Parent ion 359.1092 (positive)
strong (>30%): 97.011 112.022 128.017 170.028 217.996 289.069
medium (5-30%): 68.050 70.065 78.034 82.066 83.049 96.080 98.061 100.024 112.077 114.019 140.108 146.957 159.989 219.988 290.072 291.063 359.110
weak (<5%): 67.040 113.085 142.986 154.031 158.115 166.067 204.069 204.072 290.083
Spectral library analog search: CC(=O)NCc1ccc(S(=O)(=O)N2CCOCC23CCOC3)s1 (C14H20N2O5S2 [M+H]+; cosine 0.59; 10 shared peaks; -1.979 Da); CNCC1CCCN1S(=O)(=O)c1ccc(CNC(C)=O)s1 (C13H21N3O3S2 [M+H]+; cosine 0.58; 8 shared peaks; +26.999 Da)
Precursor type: [M+H]+
Empirical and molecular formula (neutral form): C15H22N2O4S2
Predicted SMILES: C1COCC1CN(C1CC1)S(=O)(=O)c1ccc(CNC(C)=O)s1
Molecule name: N-[(5-{cyclopropyl[(oxolan-3-yl)methyl]sulfamoyl}thiophen-2-yl)methyl]acetamide
Instrument: Bruker timsTOF Pro 2
Collision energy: 20/40/60 eV combined
Collision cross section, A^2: 174.5
